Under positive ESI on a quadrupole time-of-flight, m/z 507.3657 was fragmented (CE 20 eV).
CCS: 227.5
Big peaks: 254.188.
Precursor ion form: [2M+H]+. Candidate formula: C13H23N3O2. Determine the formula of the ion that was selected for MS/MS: C26H47N6O4+.
